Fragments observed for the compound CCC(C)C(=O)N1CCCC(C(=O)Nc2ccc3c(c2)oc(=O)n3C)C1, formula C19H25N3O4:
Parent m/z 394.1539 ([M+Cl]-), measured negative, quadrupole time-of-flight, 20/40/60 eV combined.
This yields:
126.0924 196; 148.0261 147; 163.0550 25; 175.0153 329; 175.0228 58; 182.1190 34; 259.0974 41; 259.1021 33; 274.1182 442; 343.1546 35; 358.1779 999
